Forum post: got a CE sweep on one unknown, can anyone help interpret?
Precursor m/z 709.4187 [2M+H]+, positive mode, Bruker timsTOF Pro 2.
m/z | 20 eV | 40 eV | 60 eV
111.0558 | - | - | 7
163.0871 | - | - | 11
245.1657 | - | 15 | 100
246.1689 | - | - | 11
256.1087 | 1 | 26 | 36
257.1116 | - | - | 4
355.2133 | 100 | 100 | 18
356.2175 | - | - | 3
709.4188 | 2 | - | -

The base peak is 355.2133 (C20H27N4O2+) when the collision energy is low and 245.1657 (C15H21N2O+) when it is high.
Key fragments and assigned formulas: 355.2133 C20H27N4O2+, 256.1087 C14H14N3O2+, 245.1657 C15H21N2O+, 163.0871 C9H11N2O+
Formula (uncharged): C20H26N4O2
SMILES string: Cc1cc(C(=O)NC2CCCCC2)ccc1NCc1nnc(C2CC2)o1
